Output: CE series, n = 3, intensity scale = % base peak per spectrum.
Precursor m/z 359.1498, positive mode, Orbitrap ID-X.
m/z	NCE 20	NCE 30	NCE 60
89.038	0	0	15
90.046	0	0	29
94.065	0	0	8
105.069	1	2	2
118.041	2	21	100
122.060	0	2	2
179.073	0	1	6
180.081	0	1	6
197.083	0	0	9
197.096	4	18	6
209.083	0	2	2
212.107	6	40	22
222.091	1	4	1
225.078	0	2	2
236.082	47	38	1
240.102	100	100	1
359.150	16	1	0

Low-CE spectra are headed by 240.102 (C15H14NO2+); high-CE spectra are headed by 118.041 (C8H6O+).
{"adduct": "[M+H]+", "fragments": "240.102 C15H14NO2+; 236.082 C14H10N3O+; 212.107 C14H14NO+; 118.041 C8H6O+; 90.046 C7H6+; 89.038 C7H5+", "formula": "C21H18N4O2", "smiles": "COc1ccccc1NC(=O)c1ccc(Cn2nnc3ccccc32)cc1"}
